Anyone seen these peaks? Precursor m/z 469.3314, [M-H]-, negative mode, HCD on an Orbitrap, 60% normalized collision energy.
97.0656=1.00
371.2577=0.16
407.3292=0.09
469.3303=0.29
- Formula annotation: C30H46O4
- For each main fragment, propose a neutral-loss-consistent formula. 407.3292 C29H43O-; 371.2577 C24H35O3-; 97.0656 C6H9O-
- What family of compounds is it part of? Triterpenoids
- Which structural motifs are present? carboxylic acid, ketone, alcohol, steroid-type tetracycle
- Proposed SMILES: CC(=CCCC(CO)C1CCC2(C)C3=C(CCC12C)C1(C)CCC(=O)C(C)(C)C1CC3)C(=O)O
